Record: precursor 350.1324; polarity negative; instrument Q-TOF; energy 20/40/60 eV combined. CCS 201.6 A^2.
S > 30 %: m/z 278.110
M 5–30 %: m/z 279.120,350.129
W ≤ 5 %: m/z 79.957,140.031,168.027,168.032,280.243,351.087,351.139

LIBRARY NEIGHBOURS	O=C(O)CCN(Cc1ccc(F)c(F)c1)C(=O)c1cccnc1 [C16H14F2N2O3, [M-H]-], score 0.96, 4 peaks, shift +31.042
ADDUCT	[M-H]-
FORMULA	C17H19F2N3O3
FRAGMENTS	168.027 C8H4F2NO-, 140.031 C7H4F2N-
SMILES	Cc1nn(C)c(C)c1C(=O)N(CCC(=O)O)Cc1ccc(F)c(F)c1
